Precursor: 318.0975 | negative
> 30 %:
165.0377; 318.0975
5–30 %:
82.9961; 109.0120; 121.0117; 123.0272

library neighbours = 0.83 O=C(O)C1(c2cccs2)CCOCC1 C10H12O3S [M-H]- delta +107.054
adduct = [M-H]-
neutral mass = 319.1042
formula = C17H18FNO2S
smiles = O=C(NCc1ccc(F)cc1)C1(c2cccs2)CCOCC1
instrument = Orbitrap ID-X, MSn scans merged into one pseudo-MS2
collision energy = merged NCE 20/30/40/60
